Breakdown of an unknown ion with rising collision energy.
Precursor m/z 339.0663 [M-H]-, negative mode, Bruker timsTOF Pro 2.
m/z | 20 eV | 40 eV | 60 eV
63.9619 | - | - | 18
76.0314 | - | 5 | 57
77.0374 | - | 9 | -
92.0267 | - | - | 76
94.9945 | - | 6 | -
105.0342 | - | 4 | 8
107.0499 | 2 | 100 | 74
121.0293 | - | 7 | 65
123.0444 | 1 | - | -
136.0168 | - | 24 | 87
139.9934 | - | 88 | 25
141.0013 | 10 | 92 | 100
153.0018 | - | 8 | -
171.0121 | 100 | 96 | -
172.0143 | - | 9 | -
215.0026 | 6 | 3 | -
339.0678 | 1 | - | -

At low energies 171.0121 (C7H7O3S-) dominates the spectrum; 141.0013 (C6H5O2S-) does so at high energies.
{"fragments": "171.0121 C7H7O3S-, 141.0013 C6H5O2S-, 139.9934 C6H4O2S-, 136.0168 C7H4O3-, 121.0293 C7H5O2-, 107.0499 C7H7O-, 92.0267 C6H4O-, 76.0314 C6H4-", "formula": "C14H16N2O6S", "smiles": "CCc1noc(C)c1NS(=O)(=O)c1ccc(OC)c(C(=O)O)c1", "name": "5-[(3-ethyl-5-methyl-1,2-oxazol-4-yl)sulfamoyl]-2-methoxybenzoic acid"}
